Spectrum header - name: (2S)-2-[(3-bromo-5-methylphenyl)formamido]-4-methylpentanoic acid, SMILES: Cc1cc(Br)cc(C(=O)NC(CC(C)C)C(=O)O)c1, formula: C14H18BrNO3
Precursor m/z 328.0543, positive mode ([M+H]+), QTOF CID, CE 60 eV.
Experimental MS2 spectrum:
89.039:280[C7H5+] 90.047:579[C7H6+] 168.966:999[C7H6Br+] 196.963:162
CCS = 170.3
